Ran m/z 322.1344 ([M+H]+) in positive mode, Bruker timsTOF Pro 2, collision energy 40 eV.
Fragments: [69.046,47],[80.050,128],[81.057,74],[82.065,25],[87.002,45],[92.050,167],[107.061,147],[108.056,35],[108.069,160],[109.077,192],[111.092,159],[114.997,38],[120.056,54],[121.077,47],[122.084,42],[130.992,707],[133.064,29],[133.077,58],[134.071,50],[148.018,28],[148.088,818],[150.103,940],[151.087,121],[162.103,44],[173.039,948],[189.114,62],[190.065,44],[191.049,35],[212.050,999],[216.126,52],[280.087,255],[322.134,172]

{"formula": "C14H19N5O2S", "smiles": "Cc1nc(NS(=O)(=O)c2cn(C(C)C)cn2)cc(C2CC2)n1"}
